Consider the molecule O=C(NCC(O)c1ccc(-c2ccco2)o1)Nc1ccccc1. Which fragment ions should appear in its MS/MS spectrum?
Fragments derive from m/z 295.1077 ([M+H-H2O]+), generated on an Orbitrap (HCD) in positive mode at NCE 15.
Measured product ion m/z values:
176.0703   100
158.0597   9
295.1074   7
148.0754   5
94.0649   5
202.0495   3
80.0493   2
